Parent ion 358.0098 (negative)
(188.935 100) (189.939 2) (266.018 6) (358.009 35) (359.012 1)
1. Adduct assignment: [M-H]-
2. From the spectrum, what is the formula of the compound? C14H15BrFNO4
3. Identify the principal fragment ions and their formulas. 266.018 C12H13BrNO-
4. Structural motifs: carboxylic acid; amide; benzene ring; piperidine; aryl fluoride; aryl bromide
5. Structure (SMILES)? O=C(O)C1CCCN(C(=O)COc2ccc(Br)cc2F)C1
6. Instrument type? Bruker timsTOF Pro 2
7. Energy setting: 20 eV
8. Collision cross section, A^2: 171.8
